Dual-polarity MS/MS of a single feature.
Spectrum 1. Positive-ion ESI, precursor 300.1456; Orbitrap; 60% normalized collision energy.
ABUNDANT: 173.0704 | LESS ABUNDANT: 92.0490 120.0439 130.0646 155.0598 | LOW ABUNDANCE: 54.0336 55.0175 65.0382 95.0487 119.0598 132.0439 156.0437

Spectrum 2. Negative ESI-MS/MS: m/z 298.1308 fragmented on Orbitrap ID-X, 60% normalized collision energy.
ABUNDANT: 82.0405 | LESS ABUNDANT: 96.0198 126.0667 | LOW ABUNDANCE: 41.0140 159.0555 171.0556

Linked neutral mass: 299.1383 from 300.1456 as [M+H]+, 299.1381 from 298.1308 as [M-H]-
1. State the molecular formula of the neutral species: C15H17N5O2
2. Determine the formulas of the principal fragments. from the [M+H]+ precursor, 173.0704 C10H9N2O+; 155.0598 C10H7N2+
3. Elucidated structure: n1nn(CCc2nc3ccccc3c(=O)[nH]2)cc1CC(C)O
4. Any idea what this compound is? 2-{2-[4-(2-hydroxypropyl)-1H-1,2,3-triazol-1-yl]ethyl}-3,4-dihydroquinazolin-4-one
